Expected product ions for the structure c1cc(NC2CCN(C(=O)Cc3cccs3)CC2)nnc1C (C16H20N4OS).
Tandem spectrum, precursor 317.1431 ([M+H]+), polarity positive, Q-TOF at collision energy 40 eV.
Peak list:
- high (>30%): 84.0809	97.0109	110.0715
- mid (5-30%): 82.0655	122.0715	125.0059	148.0869	176.1184	193.1452
- low (<5%): 67.0545	138.0377	219.1239
Collision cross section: 166.8
